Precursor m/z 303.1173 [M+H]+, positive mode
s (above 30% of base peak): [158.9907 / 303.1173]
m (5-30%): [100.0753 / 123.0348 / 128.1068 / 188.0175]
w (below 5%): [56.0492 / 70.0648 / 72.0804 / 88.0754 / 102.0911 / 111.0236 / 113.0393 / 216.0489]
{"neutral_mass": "302.1100", "formula": "C13H19FN2O3S", "fragments": "216.0489 C9H11FNO2S+; 188.0175 C7H7FNO2S+; 158.9907 C6H4FO2S+; 128.1068 C7H14NO+; 100.0753 C5H10NO+; 70.0648 C4H8N+", "smiles": "O=S(=O)(NCCCN1CCOCC1)c1ccccc1F", "name": "2-fluoro-N-(3-morpholin-4-ylpropyl)benzenesulfonamide", "instrument": "Orbitrap ID-X", "collision_energy": "NCE 20/45/60 merged"}
